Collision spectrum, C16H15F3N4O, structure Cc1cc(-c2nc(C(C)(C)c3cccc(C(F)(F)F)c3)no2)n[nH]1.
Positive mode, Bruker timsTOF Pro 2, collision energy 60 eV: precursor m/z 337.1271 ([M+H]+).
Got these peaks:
109.044 392 C7H6F+
119.030 50
139.036 51
145.026 103 C7H4F3+
151.036 24
159.042 999
172.037 38
